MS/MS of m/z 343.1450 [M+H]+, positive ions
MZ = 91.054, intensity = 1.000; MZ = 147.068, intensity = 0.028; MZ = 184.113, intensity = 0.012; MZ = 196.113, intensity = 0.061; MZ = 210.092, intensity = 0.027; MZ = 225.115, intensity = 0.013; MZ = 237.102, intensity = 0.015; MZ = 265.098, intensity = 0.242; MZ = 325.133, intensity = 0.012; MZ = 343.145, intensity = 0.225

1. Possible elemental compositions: C22H18N2O2 (+2.6 ppm), C18H24ClFO3 (-6.1 ppm), C16H29Cl2FS (+7.7 ppm), C19H19F5 (-8.7 ppm); 66 CHNOPSFCl formulas within 10 ppm
2. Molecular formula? C22H18N2O2
3. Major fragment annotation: 265.098 C16H13N2O2+; 196.113 C14H14N+; 91.054 C7H7+
4. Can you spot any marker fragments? 91.054 = benzyl/tropylium
5. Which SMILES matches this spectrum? N#Cc1ccccc1OCC(=O)Nc1ccccc1Cc1ccccc1
6. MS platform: Bruker timsTOF Pro 2
7. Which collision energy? 20 eV
8. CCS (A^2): 174.9
